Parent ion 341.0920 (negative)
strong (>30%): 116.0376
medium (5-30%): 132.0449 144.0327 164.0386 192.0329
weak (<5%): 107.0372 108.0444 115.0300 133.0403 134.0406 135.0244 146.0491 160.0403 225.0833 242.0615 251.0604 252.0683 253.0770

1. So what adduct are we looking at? [M-H]-
2. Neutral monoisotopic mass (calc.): 342.0991
3. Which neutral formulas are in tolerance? C16H14F4N2O2 (+0.4 ppm), C10H19FN4O6S (-4.8 ppm), C16H14N4O5 (+8.4 ppm); 85 CHNOPSFCl formulas within 10 ppm
4. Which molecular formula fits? C16H14F4N2O2
5. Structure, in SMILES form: Cc1cc(=O)c(C(=O)N(Cc2ccc(F)cc2)CC(F)(F)F)c[nH]1
6. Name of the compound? N-[(4-fluorophenyl)methyl]-6-methyl-4-oxo-N-(2,2,2-trifluoroethyl)-1,4-dihydropyridine-3-carboxamide
7. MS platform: Bruker timsTOF Pro 2
8. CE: 60 eV
9. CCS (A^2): 182.5
